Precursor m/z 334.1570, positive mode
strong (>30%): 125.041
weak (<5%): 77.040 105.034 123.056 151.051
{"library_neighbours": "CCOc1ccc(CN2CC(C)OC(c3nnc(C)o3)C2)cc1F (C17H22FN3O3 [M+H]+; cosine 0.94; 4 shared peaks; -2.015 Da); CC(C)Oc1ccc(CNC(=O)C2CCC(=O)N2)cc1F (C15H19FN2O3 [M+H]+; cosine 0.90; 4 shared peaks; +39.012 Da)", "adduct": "[M+H]+", "neutral_mass": "333.1489", "candidate_formulas": "C17H20FN3O3 (+2.6 ppm), C12H26F2NO5P (-5.8 ppm), C10H25FN3O6P (+9.7 ppm); 49 CHNOPSFCl formulas within 10 ppm", "formula": "C17H20FN3O3", "smiles": "Cc1nc(C(=O)NCc2ccc(OC(C)C)c(F)c2)c(=O)[nH]c1C", "instrument": "Bruker timsTOF Pro 2", "collision_energy": "40 eV", "ccs": "188.2"}
